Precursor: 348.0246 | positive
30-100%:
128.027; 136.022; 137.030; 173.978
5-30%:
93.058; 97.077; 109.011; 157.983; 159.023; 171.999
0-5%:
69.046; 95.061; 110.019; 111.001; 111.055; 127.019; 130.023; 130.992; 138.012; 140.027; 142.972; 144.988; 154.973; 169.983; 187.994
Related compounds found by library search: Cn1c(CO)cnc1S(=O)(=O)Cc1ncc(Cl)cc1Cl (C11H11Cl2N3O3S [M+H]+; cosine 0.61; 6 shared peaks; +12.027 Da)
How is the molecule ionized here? [M+H]+
Which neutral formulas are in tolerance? C12H14ClN3O3S2 (+2.3 ppm), C12H8F3N3O4S (-4.1 ppm), C12H14ClF4NS2 (-5.5 ppm); 122 CHNOPSFCl formulas within 10 ppm
Neutral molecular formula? C12H14ClN3O3S2
What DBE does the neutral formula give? 7
Substructures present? aniline nitrogen, sulfonamide, benzene ring, pyrazole, aryl chloride
Please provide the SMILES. n1cc(S(=O)(=O)Nc2cccc(Cl)c2S(C)=O)cn1CC
Instrument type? Bruker timsTOF Pro 2
CE: 40 eV
Collision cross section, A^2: 170.3
